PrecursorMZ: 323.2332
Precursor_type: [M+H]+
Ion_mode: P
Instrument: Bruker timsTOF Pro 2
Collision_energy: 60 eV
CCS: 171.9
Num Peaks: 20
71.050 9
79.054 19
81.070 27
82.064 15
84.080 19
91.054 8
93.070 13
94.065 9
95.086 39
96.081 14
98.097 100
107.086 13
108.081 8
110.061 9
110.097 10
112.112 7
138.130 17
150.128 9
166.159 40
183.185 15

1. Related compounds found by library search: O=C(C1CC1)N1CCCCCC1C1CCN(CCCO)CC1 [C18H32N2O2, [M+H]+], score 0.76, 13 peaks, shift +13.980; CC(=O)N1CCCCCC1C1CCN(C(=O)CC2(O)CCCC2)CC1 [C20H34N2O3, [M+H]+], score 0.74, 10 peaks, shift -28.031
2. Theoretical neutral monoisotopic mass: 322.2256
3. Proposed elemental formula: C18H30N2O3
4. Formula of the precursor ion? C18H31N2O3+
5. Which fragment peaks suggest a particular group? 84.080 = tetrahydropyridinium (piperidine type)
6. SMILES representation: CC(=O)N1CCCCCC1C1CCN(C(=O)C2(O)CCC2)CC1
